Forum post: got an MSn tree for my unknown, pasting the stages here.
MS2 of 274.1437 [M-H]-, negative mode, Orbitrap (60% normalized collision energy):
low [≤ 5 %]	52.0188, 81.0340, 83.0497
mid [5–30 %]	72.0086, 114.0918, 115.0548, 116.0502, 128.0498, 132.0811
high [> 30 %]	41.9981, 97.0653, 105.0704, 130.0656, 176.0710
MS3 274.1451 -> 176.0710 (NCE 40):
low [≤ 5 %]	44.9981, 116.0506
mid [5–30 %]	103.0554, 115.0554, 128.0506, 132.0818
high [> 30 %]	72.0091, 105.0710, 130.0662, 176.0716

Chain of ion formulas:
C16H20NO3- -(C6H10O)-> C10H10NO2-
- Formula: C16H21NO3
- SMILES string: O=C(CC(C)(C)C)N1Cc2ccccc2CC1C(=O)O
